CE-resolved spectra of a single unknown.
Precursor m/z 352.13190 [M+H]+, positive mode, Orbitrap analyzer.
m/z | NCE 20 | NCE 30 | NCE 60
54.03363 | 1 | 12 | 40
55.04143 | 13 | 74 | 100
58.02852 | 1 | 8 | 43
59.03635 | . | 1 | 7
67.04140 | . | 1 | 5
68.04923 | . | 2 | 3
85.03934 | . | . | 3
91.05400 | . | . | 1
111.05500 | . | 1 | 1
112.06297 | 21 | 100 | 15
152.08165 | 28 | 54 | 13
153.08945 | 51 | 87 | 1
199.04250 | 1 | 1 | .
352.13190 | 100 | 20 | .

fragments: 153.08945 C7H11N3O+; 152.08165 C7H10N3O+; 112.06297 C5H8N2O+; 58.02852 C2H4NO+
formula: C16H21N3O4S
smiles: CCOc1ccc(S(=O)(=O)N2CCOc3c2c(C)nn3C)cc1C
